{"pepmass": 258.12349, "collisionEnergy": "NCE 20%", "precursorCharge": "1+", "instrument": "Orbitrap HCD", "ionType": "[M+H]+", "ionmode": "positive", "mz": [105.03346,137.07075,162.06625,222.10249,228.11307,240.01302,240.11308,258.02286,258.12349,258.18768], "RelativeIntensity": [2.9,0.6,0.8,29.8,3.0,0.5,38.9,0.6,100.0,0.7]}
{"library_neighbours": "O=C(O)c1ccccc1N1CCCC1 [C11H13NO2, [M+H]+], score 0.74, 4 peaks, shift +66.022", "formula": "C14H15N3O2", "smiles": "N(C(=O)c1ccccc1)c1cc(C2CCCO2)n[nH]1"}
